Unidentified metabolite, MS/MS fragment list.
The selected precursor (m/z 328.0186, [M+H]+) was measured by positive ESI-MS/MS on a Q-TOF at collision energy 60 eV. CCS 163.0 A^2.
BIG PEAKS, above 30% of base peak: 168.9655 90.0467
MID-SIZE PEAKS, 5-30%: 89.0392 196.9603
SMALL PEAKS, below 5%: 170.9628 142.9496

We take [M+H]+, so the intact neutral weighs 328.0186 - 1.0073 = 327.0113 Da.
The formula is C13H14BrNO4 (+2.2 ppm, RDBE 7).
Assigned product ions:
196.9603 C8H6BrO+, loss of C5H9NO3
168.9655 C7H6Br+, loss of C6H9NO4
90.0467 C7H6+, loss of C6H9BrNO4
89.0392 C7H5+, loss of C6H10BrNO4
Compound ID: 4-(4-bromo-2-methylbenzoyl)morpholine-2-carboxylic acid; molecular formula C13H14BrNO4; SMILES Cc1cc(Br)ccc1C(=O)N1CCOC(C(=O)O)C1
